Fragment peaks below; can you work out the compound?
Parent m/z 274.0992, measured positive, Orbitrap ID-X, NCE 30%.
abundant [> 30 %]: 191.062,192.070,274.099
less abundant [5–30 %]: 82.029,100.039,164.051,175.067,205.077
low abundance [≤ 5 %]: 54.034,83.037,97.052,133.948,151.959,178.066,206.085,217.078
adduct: [M+H]+
formula: C14H12FN3O2
smiles: Cn1nccc1-c1ccc(F)cc1OCc1ccon1
